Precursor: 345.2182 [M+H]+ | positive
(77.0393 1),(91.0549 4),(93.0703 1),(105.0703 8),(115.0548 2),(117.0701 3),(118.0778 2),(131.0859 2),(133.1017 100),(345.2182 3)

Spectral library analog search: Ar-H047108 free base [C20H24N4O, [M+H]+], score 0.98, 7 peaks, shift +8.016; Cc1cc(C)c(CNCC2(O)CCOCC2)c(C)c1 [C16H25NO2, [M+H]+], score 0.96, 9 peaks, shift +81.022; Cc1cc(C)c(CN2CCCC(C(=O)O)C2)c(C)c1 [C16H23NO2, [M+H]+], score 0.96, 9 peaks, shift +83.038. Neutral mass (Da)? 344.2100. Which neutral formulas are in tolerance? C11H30FN6O3P (+2.4 ppm), C20H28N2O3 (+2.7 ppm), C17H32N2O3S (-7.1 ppm), C17H29F5O (-8.5 ppm), C25H28O (-9.0 ppm); 27 CHNOPSFCl formulas within 10 ppm. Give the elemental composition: C20H28N2O3. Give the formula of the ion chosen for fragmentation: C20H29N2O3+. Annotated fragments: 133.1017 C10H13+; 105.0703 C8H9+; 91.0549 C7H7+. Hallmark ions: 91.0549 = benzyl/tropylium. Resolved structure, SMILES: Cc1cc(C)c(CNC(CO)CNC(=O)c2cc(C)oc2C)c(C)c1. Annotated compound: N-[(2S)-3-hydroxy-2-{[(2,4,6-trimethylphenyl)methyl]amino}propyl]-2,5-dimethylfuran-3-carboxamide. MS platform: Bruker timsTOF Pro 2. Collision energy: 20/40/60 eV combined. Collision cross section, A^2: 190.1.
